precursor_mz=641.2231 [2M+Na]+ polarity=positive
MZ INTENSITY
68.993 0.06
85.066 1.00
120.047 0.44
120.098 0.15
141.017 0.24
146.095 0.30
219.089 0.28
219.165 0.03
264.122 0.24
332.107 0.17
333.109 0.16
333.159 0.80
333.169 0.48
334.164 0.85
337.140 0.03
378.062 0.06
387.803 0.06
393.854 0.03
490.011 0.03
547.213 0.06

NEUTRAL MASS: 309.1176
FORMULA: C16H17F2NO3
FRAGMENTS: 146.095 C8H13NNa+, 85.066 C5H9O+
SMILES: O=C(O)C1CC2CCCCC2N1C(=O)c1cccc(F)c1F
INSTRUMENT: Bruker timsTOF Pro 2
COLLISION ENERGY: 60 eV
CCS: 244.3
